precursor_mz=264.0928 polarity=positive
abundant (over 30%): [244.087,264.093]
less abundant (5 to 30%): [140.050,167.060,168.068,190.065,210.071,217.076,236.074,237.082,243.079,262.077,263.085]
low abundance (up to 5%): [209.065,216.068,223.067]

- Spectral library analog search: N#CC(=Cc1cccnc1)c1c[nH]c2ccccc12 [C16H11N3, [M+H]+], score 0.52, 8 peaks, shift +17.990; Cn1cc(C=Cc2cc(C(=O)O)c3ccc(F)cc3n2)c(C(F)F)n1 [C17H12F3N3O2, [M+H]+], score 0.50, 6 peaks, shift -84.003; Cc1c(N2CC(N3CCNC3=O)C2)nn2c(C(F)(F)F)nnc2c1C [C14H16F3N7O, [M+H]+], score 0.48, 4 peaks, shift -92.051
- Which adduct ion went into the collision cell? [M+H]+
- Based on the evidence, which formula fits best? C16H10FN3
- Annotate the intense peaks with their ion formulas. 263.085 C16H10FN3+; 244.087 C16H10N3+; 243.079 C16H9N3+; 168.068 C11H8N2+; 167.060 C11H7N2+
- Losses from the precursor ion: FH (hydrogen fluoride) to 244.087
- What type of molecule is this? Pyridoindoles
- Connectivity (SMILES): Fc1ccc(-c2ccc3c(c2)[nH]c2ccncc23)cn1
- Which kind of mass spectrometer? Orbitrap ID-X
- CE: NCE 60%
